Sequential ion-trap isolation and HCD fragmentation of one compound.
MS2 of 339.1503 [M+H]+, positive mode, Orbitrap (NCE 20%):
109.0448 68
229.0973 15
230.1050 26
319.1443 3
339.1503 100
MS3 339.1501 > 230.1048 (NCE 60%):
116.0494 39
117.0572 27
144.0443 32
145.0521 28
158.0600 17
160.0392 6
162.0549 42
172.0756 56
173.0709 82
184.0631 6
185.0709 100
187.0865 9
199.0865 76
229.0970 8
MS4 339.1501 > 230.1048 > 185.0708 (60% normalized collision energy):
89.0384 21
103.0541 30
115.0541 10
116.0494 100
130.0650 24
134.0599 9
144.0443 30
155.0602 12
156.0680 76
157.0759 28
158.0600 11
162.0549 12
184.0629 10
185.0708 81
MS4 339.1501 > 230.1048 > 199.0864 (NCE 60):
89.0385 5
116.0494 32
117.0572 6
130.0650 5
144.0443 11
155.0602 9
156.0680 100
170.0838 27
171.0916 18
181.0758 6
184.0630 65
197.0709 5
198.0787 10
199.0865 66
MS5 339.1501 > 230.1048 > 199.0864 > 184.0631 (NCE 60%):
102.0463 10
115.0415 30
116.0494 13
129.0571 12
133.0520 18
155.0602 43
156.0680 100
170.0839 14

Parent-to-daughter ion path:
C20H20FN2O2+ -(C7H6F)-> C13H14N2O2+ -(C2H5O)-> C11H9N2O+
C20H20FN2O2+ -(C7H6F)-> C13H14N2O2+ -(CH3O)-> C12H11N2O+ -(CH3)-> C11H8N2O+
FORMULA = C20H19FN2O2
SMILES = Fc1ccc(COc2cccc3ccc(N4CCOCC4)nc23)cc1
